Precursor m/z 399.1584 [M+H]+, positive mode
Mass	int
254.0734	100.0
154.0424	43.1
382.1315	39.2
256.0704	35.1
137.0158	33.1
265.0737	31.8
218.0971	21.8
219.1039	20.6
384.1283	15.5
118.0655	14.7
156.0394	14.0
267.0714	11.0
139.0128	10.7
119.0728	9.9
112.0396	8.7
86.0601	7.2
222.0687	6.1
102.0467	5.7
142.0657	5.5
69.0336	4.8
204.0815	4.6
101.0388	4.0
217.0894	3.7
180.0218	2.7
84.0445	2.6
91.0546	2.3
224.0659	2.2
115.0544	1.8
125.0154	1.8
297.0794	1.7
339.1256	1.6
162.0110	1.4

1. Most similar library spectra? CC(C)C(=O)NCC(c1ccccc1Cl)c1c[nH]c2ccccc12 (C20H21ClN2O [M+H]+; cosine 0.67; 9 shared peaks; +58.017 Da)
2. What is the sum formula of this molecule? C21H23ClN4O2
3. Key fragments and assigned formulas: 382.1315 C21H21ClN3O2+, 254.0734 C16H13ClN+, 154.0424 C8H9ClN+
4. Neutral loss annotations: H3N (ammonia) to 382.1315
5. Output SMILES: NC(=O)NCCCC(=O)NCC(c1ccccc1Cl)c1c[nH]c2ccccc12
6. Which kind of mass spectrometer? Bruker timsTOF Pro 2
7. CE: stepped 20/40/60 eV
8. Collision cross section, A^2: 197.2
